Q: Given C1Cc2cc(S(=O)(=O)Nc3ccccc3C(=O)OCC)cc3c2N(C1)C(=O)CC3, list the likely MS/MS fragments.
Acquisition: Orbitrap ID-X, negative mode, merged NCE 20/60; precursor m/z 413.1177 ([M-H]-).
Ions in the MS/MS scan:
strong (>30%): 92.0500 277.1340 341.0955 413.1166
medium (5-30%): 136.0398 249.1026 275.1174
